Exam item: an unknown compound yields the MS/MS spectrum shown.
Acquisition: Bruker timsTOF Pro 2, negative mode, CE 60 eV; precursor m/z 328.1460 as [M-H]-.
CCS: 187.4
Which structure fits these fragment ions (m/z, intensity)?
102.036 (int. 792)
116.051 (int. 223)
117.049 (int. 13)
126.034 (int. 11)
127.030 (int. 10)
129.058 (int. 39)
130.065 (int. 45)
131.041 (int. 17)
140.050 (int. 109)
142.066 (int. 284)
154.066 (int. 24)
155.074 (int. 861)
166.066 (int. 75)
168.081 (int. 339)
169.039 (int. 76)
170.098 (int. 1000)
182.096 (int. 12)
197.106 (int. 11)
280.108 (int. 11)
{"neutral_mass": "329.1528", "precursor_ion": "C21H18N3O-", "fragments": "170.098 C12H12N-, 155.074 C11H9N-, 102.036 C7H4N-", "formula": "C21H19N3O", "rdbe": "14", "groups": "amide; nitrile; benzene ring; indole; piperidine", "smiles": "c1ccc(C#N)cc1C(=O)N1CCC(c2cc3ccccc3[nH]2)CC1"}
